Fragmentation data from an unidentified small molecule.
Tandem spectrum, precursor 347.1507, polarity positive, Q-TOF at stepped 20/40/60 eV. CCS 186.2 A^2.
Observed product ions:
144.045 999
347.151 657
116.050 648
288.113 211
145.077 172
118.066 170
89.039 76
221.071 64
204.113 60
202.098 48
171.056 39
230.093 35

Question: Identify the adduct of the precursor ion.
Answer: [M+H]+
Question: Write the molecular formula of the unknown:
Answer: C20H18N4O2
Question: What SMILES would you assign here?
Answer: CNC(=O)Cn1ccc2ccc(NC(=O)c3ccc4cc[nH]c4c3)cc21
